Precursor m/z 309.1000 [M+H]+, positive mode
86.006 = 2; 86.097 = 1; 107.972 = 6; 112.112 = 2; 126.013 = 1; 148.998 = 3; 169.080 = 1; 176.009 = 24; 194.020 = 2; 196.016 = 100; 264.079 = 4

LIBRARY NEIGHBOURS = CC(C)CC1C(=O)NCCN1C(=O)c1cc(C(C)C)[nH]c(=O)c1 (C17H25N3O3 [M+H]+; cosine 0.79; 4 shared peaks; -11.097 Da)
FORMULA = C11H15F3N4OS
PRECURSOR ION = C11H16F3N4OS+
FRAGMENTS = 264.079 C10H13F3N3S+, 196.016 C5H5F3N3S+, 176.009 C5H4F2N3S+
NEUTRAL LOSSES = CH3NO (formamide (or NH3 + CO)) to 264.079
SMILES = FC(F)(F)c1nsc(N2CCNC(=O)C2CC(C)C)n1
INSTRUMENT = Bruker timsTOF Pro 2
COLLISION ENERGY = 40 eV
CCS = 164.4
